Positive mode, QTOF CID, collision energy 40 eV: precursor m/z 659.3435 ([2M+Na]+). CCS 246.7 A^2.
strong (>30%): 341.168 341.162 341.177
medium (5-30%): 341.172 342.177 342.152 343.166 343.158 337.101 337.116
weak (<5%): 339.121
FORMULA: C18H26N2OS
